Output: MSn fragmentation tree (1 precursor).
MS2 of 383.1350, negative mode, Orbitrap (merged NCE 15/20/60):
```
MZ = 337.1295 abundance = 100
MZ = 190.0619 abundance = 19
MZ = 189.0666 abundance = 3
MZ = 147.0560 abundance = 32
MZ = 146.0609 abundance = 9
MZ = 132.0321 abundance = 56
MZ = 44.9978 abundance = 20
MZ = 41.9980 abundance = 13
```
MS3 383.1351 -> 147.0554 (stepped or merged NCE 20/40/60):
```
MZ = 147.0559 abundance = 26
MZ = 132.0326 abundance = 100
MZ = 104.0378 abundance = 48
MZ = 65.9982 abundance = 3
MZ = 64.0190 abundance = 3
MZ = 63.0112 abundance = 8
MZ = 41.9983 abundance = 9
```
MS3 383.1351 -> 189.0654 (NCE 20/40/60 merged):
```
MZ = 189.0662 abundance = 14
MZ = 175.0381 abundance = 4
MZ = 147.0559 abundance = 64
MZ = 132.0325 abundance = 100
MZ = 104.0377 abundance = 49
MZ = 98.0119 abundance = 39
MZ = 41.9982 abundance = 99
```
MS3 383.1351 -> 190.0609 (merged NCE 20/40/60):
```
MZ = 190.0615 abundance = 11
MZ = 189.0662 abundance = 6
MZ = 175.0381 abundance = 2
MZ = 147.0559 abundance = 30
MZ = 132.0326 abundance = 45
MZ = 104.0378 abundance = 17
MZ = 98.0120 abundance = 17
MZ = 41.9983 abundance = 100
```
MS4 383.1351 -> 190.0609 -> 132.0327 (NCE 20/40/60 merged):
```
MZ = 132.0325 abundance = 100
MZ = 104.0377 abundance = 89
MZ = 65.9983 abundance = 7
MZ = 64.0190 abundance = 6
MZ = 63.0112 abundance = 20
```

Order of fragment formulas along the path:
C19H19N4O5- -(C11H12N2O4)-> C8H7N2O-
C19H19N4O5- -(C10H11NO3)-> C9H8N3O2- -(C2H4NO)-> C7H4N2O-
{"adduct": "[M+HCOO]-", "formula": "C18H18N4O3", "smiles": "COc1ccn2ncc(C(=O)NC(Cc3ccccc3)C(N)=O)c2c1"}
